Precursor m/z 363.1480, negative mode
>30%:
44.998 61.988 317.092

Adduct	[M+Cl]-
Candidate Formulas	C19H24N2O3 (-0.3 ppm), C17H26F2N2S (+0.4 ppm), C9H22F2N8O3 (+0.9 ppm), C13H25N6O2P (+2.9 ppm); 17 CHNOPSFCl formulas within 5 ppm
Formula	C19H24N2O3
Smiles	CC(C)CC(C(=O)Nc1ccc2c(c1)OCCCO2)n1cccc1
Instrument	Orbitrap ID-X
Collision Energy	20% (normalized)
